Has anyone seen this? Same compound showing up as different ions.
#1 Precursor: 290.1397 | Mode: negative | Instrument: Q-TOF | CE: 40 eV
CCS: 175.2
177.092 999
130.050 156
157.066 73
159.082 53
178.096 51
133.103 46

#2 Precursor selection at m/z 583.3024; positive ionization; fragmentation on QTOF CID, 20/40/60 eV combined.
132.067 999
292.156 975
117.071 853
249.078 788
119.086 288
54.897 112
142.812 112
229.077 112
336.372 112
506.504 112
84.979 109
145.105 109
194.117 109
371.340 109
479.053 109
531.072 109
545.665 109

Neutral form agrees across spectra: 291.1470 from 290.1397 as [M-H]-, 291.1476 from 583.3024 as [2M+H]+.
Question: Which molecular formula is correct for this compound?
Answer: C16H21NO4
Question: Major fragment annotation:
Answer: from the [2M+H]+ precursor, 292.156 C16H22NO4+; 132.067 C5H10NO3+; 119.086 C9H11+; 117.071 C9H9+
Question: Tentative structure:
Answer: Cc1ccc(CCC(=O)N2CCOCC2C(=O)O)c(C)c1
